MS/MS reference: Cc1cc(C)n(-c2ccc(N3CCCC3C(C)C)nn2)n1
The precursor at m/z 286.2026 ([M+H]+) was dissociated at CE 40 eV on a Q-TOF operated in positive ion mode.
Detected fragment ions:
strong (>30%): 190.110 202.110 286.203
medium (5-30%): 97.077 149.083 214.110 245.177
